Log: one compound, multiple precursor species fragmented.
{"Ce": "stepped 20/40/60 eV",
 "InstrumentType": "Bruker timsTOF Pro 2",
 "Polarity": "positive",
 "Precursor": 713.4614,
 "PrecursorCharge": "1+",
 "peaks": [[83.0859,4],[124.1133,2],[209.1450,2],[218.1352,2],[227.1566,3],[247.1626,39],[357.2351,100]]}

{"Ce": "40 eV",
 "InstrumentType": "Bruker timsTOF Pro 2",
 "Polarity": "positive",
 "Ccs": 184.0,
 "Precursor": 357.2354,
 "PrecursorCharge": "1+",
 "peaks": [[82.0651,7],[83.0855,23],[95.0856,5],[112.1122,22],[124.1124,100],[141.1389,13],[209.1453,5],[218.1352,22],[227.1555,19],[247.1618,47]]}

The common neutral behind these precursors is 356.2271 from 713.4614 as [2M+H]+; 356.2281 from 357.2354 as [M+H]+.
- Neutral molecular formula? C19H30F2N2O2
- Assign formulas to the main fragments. from the [2M+H]+ precursor, 357.2351 C19H31F2N2O2+, 247.1626 C12H21F2N2O+, 83.0859 C6H11+
- Name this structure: N-{1-[1-(2-cyclobutylpropanoyl)piperidin-4-yl]cyclopropyl}-3,3-difluorobutanamide
- Structure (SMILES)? CC(C(=O)N1CCC(C2(NC(=O)CC(C)(F)F)CC2)CC1)C1CCC1
